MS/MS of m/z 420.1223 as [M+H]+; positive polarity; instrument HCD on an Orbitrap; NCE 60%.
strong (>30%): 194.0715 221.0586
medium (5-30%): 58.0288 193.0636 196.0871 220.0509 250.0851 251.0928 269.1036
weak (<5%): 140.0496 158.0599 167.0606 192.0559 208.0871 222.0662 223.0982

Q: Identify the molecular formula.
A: C22H18ClN5O2
Q: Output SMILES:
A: CNC(=O)c1ccc(-c2cnc3cnc(C(=O)N(C)c4ccc(Cl)cc4)cn23)cc1
